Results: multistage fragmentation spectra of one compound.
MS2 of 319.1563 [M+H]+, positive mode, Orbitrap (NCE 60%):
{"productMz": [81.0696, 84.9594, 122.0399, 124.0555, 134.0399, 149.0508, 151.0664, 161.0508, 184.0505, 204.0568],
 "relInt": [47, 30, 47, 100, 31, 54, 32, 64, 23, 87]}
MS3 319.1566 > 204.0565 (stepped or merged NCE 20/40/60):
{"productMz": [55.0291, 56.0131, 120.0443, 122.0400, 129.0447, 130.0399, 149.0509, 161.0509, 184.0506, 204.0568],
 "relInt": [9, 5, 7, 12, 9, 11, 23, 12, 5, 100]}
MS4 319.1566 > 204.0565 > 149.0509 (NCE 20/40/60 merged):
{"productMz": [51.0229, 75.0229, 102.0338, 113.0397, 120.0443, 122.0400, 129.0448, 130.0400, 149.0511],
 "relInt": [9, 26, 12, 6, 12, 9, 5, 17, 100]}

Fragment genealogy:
C16H20FN4O2+ -(C6H13NO)-> C10H7FN3O+ -(C2HNO)-> C8H6FN2+
{"formula": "C16H19FN4O2", "smiles": "O=C(Nc1cnn(-c2ccccc2F)c1)NC1CCC(O)CC1"}
